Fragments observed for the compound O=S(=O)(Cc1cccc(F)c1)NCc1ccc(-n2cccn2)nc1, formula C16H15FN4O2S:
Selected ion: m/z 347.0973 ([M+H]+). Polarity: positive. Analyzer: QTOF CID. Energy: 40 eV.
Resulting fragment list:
Weak (up to 5%): 95.061	105.045	118.054	119.061	121.065	131.061	160.088. Medium (5 to 30%): 106.053	109.046 [C7H6F+]	147.079	158.072	221.051	347.098 [C16H16FN4O2S+]. Strong (over 30%): 145.064	146.072 [C8H8N3+]	173.083.
Ion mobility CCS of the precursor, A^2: 172.7
